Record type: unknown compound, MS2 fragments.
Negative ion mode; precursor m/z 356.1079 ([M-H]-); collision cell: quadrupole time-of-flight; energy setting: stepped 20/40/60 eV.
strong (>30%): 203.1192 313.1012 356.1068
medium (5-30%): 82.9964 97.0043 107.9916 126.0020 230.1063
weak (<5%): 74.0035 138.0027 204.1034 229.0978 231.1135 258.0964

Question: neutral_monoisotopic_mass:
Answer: 357.1147
Question: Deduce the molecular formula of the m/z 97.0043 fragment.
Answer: C3HN2O2-
Question: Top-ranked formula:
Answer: C18H19N3O3S
Question: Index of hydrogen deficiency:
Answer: 11
Question: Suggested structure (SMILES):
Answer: c1ccc(-c2nn(CC(=O)NC(CCC)c3ccccc3)c(=O)o2)s1
